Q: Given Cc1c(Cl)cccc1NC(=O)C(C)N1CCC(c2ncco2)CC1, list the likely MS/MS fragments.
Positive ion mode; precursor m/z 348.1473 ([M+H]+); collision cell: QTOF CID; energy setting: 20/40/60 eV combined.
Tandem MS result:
+++ (above 30% of base peak)	179.119 [C10H15N2O+]
++ (5-30%)	110.097 [C7H12N+] 122.061 [C7H8NO+] 136.076 [C8H10NO+] 348.148 [C18H23ClN3O2+]
+ (below 5%)	110.061 [C6H8NO+]
